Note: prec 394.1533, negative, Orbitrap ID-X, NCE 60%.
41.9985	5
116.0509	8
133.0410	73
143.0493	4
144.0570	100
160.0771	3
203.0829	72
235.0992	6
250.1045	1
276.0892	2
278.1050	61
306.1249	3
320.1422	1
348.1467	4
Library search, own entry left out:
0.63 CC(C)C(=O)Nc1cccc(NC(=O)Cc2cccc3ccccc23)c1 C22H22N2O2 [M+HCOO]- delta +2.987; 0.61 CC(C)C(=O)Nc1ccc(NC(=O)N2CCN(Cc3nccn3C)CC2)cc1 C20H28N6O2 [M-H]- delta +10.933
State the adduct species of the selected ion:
[M+HCOO]-
Neutral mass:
349.1539
Candidate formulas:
C17H24N3O3P (-1.2 ppm), C13H24ClF4N3O (+2.0 ppm), C19H19N5O2 (+3.5 ppm); 26 CHNOPSFCl formulas within 5 ppm
Give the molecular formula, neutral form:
C19H19N5O2
Write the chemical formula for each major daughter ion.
203.0829 C11H11N2O2-; 144.0570 C8H6N3-; 133.0410 C7H5N2O-
Suggested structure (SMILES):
CC(C)C(=O)Nc1cccc(NC(=O)c2cccc(-c3ncn[nH]3)c2)c1
